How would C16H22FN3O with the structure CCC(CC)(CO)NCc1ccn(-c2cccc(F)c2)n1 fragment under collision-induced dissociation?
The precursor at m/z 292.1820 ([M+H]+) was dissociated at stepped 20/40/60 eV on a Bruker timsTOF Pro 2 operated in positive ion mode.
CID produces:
+++ (>30%): 175.0676. ++ (5-30%): 95.0295 / 134.0408 / 135.0483 / 148.0564 / 192.0941. + (<5%): 122.0407 / 128.0501 / 292.1826.
